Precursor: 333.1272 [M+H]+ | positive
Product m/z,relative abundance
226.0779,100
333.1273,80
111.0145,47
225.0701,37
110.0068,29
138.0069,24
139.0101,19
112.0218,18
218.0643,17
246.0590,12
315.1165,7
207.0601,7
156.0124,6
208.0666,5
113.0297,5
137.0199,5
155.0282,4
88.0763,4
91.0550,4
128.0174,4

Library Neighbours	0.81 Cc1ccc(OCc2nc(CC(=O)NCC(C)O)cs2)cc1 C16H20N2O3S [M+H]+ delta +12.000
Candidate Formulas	C25H16O (-0.6 ppm), C8H22FN6O3PS (+1.1 ppm), C17H20N2O3S (+1.4 ppm), C12H27Cl2N2O2P (+3.6 ppm), C12H26FO5PS (-7.0 ppm); 72 CHNOPSFCl formulas within 10 ppm
Formula	C17H20N2O3S
Fragments	226.0779 C10H14N2O2S+, 225.0701 C10H13N2O2S+, 111.0145 C5H5NS+
Smiles	Cc1ccc(OCc2nc(CC(=O)NC3CC(O)C3)cs2)cc1
Instrument	Bruker timsTOF Pro 2
Collision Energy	stepped 20/40/60 eV
Ccs	187.0
